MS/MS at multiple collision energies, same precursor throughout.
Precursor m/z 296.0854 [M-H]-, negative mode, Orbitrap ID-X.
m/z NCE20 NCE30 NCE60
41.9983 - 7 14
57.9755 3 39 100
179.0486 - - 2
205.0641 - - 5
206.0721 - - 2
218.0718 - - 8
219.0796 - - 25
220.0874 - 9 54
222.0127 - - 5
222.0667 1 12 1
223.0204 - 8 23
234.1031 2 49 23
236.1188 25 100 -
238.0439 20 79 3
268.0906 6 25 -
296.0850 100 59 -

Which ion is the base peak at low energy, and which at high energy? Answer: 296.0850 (C16H14N3OS-) and 57.9755 (CNS-), respectively.
Q: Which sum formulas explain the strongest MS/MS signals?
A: 268.0906 C15H14N3S-; 238.0439 C13H8N3S-; 236.1188 C15H14N3-; 234.1031 C15H12N3-; 223.0204 C12H5N3S-; 220.0874 C14H10N3-; 219.0796 C14H9N3-; 57.9755 CNS-
Q: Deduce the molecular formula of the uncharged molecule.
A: C16H15N3OS
Q: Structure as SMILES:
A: Cn1c(C#N)ccc1-c1ccc2c(c1)C(C)(C)OC(=S)N2
Q: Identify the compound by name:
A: Tanaproget
